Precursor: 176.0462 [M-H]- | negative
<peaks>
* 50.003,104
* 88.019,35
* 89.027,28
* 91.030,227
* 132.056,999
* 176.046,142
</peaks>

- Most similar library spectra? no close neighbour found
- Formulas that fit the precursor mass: C8H7N3O2 (-2.0 ppm)
- Which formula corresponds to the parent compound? C8H7N3O2
- Deduced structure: Cc1nnc2ccc(C(=O)O)cn12
- What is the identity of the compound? 3-methyl-[1,2,4]triazolo[4,3-a]pyridine-6-carboxylic acid
- Instrument: Orbitrap ID-X
- CE: merged NCE 15/20/60
